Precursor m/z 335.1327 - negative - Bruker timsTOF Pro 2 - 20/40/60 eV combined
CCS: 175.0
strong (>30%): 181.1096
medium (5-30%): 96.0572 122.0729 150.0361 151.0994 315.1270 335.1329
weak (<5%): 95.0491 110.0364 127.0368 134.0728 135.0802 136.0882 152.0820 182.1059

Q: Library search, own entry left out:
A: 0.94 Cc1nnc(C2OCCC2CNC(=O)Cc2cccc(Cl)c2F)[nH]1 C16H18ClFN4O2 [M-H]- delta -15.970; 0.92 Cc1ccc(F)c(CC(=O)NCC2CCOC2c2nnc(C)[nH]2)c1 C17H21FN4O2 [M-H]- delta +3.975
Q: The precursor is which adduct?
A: [M-H]-
Q: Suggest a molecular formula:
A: C16H18F2N4O2
Q: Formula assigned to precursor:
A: C16H17F2N4O2-
Q: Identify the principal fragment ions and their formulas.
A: 315.1270 C16H16FN4O2-; 181.1096 C8H13N4O-; 151.0994 C7H11N4-; 150.0361 C8H5FNO-; 127.0368 C7H5F2-; 122.0729 C6H8N3-; 96.0572 C4H6N3-; 95.0491 C6H7O-
Q: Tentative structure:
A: Cc1nnc(C2OCCC2CNC(=O)Cc2ccc(F)cc2F)[nH]1
